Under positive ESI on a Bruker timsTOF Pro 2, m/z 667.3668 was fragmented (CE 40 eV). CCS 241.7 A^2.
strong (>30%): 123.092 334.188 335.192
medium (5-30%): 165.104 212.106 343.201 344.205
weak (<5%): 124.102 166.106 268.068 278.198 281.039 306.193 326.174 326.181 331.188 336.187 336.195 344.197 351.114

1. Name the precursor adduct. [2M+H]+
2. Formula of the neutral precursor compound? C16H23N5O3
3. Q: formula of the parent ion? C32H47N10O6+
4. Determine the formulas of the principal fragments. 334.188 C16H24N5O3+, 165.104 C9H13N2O+, 123.092 C7H11N2+
5. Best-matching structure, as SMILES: C1C(OCc2nc(C)no2)CN1C(=O)CC(C)c1c(C)n[nH]c1C
